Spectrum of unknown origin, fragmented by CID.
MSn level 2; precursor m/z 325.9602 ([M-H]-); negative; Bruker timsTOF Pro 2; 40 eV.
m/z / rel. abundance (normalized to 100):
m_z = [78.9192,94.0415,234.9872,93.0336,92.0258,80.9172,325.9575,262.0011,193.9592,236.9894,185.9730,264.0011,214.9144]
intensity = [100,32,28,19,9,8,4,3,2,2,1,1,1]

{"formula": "C11H10BrN3O2S", "name": "4-bromo-2-methyl-N-(pyrazin-2-yl)benzene-1-sulfonamide", "smiles": "Cc1cc(Br)ccc1S(=O)(=O)Nc1cnccn1"}
